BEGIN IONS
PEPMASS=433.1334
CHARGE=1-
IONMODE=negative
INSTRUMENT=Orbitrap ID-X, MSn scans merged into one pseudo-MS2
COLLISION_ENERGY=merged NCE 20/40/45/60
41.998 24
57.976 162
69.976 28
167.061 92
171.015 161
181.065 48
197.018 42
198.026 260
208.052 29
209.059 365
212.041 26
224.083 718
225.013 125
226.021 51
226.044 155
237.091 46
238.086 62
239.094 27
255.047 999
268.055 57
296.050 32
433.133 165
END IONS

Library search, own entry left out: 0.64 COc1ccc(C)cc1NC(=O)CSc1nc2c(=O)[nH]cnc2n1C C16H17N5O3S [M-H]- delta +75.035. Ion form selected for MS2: [M-H]-. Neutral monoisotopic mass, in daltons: 434.1413. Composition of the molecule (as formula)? C23H22N4O3S. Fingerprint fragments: 41.998 = cyanate. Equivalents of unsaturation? 15. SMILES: COc1ccccc1CNC(=O)CSc1nc2c(-c3ccccc3)c[nH]c2c(=O)n1C.
